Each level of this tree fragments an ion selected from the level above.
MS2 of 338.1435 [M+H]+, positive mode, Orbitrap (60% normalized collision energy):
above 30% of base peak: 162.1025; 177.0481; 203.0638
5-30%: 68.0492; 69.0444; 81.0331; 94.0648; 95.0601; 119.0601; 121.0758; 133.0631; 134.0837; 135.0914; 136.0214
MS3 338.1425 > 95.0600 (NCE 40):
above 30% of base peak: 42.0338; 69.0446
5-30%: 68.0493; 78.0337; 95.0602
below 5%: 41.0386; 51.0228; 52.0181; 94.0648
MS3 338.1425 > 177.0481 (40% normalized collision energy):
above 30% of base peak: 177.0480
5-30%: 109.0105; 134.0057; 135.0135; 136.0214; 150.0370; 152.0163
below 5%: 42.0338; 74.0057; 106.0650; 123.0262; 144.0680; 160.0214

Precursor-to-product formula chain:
C18H20N5S+ -(C9H11N3)-> C9H9N2S+
Formula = C18H19N5S
Smiles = c1ccc2c(N3CCN(c4ccnc(C5CC5)n4)CC3)nsc2c1
